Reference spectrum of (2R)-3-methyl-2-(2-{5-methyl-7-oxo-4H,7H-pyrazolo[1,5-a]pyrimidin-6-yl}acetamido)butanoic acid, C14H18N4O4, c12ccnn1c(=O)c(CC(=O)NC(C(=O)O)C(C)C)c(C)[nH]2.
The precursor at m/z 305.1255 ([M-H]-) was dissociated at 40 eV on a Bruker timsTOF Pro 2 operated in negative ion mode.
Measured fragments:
Minor [≤ 5 %]: 90.0348 131.0372 148.0517 [C7H6N3O-] 162.0671 [C8H8N3O-] 187.0383 | Intermediate [5–30 %]: 132.0475 | Dominant [> 30 %]: 116.0712 [C5H10NO2-] 160.0513 [C8H6N3O-] 188.0465 [C9H6N3O2-]
